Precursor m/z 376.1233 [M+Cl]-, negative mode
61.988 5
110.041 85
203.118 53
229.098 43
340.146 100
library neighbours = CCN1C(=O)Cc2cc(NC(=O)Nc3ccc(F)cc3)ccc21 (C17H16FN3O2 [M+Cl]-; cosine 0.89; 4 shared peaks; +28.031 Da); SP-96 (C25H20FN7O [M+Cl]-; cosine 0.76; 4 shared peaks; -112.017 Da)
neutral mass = 341.1540
candidate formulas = C19H20FN3O2 (-0.2 ppm), C9H18F3N9O2 (+1.0 ppm), C11H22ClF2N7O (-1.0 ppm); 23 CHNOPSFCl formulas within 5 ppm
formula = C19H20FN3O2
precursor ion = C19H20ClFN3O2-
fragments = 340.146 C19H19FN3O2-, 203.118 C12H15N2O-, 110.041 C6H5FN-
smiles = CCC(=O)N1CCc2ccc(NC(=O)Nc3ccccc3F)cc2C1
instrument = Orbitrap ID-X
collision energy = NCE 20
